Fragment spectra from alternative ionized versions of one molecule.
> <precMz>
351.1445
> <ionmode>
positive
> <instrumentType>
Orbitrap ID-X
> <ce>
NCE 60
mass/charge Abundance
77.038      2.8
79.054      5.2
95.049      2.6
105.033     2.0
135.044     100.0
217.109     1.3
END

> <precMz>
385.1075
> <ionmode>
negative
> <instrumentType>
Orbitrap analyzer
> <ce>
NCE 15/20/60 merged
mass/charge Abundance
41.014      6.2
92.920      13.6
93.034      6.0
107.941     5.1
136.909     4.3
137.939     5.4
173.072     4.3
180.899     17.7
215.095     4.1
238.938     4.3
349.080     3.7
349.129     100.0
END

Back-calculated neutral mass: 350.1372 from 351.1445 as [M+H]+; 350.1381 from 385.1075 as [M+Cl]-.
{"formula": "C19H18N4O3", "fragments": "from the [M+H]+ precursor, 135.044 C8H7O2+; 79.054 C6H7+", "smiles": "COc1cccc(-c2cc(NCc3ccc4c(c3)OCO4)nc(N)n2)c1"}
